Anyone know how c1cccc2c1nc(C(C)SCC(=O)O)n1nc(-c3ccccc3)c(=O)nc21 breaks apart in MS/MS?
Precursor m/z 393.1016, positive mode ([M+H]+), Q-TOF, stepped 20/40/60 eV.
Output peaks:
118.0528 | 19
129.0508 | 9
155.0607 | 22
170.0716 | 10
171.0791 | 16
198.0664 | 34
258.0905 | 17
273.1136 | 28
290.0597 | 15
301.1088 | 6
302.1162 | 22
393.1022 | 100
CCS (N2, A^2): 187.3
